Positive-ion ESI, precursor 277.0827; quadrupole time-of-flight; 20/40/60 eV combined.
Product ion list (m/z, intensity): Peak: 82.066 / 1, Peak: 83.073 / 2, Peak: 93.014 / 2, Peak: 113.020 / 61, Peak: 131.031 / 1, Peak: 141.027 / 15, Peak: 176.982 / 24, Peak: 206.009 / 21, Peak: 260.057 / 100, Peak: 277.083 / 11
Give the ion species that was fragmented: [M+H]+. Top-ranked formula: C11H14F2N2O2S. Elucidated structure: NC1CCCN(S(=O)(=O)c2ccc(F)c(F)c2)C1.
